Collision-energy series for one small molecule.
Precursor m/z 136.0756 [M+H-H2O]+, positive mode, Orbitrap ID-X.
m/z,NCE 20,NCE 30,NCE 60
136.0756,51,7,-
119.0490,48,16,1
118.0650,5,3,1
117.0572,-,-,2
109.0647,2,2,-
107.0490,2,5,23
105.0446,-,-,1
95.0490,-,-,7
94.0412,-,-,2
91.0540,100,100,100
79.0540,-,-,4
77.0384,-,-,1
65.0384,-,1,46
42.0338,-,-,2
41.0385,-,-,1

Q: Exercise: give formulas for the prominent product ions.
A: 119.0490 C8H7O+; 107.0490 C7H7O+; 91.0540 C7H7+; 65.0384 C5H5+
Q: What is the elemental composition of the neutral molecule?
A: C8H11NO2
Q: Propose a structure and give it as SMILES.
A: Oc1ccc(C(O)CN)cc1
Q: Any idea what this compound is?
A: Octopamine
